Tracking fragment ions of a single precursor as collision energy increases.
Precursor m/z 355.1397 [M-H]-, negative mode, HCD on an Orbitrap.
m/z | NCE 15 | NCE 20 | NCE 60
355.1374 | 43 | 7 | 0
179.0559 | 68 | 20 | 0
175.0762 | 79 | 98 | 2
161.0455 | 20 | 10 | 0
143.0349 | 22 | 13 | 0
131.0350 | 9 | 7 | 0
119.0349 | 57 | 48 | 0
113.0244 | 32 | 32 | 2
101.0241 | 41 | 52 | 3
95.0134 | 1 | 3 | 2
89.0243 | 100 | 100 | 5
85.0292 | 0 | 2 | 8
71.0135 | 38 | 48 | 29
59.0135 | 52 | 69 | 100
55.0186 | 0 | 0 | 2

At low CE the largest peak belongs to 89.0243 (C3H5O3-); by high CE, 59.0135 (C2H3O2-) is largest.
{"formula": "C17H24O8", "class": "Lipids and lipid-like molecules > Fatty Acyls > Fatty acyl glycosides", "smiles": "O=C(O)CC(CCc1ccccc1)OC1OC(CO)C(O)C(O)C1O", "main_family": "Lamiaceae"}
